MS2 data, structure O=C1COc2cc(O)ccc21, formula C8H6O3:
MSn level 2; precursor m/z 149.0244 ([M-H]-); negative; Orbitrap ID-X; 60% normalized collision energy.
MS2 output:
over 30%: 41.003; 121.029 | 5 to 30%: 93.034; 67.018; 79.018; 65.039; 51.024 | up to 5%: 77.039
